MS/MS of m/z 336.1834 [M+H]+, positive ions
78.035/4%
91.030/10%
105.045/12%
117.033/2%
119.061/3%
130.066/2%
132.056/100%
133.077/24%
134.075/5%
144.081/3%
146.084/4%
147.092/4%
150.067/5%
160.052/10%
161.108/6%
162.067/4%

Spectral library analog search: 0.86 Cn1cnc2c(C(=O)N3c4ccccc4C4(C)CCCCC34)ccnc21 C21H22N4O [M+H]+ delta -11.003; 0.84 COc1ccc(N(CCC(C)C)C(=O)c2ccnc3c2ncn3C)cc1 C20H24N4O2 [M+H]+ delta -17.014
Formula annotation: C19H21N5O
Which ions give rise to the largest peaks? 162.067 C8H8N3O+; 161.108 C10H13N2+; 160.052 C8H6N3O+; 147.092 C9H11N2+; 146.084 C9H10N2+; 133.077 C8H9N2+; 132.056 C7H6N3+; 78.035 C5H4N+
Determine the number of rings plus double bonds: 12
Q: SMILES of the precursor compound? CC1CCN(C)c2ccccc2N1C(=O)c1ccnc2c1ncn2C
So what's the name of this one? 2,5-dimethyl-1-{3-methyl-3H-imidazo[4,5-b]pyridine-7-carbonyl}-2,3,4,5-tetrahydro-1H-1,5-benzodiazepine
Instrument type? Bruker timsTOF Pro 2
CE: 60 eV
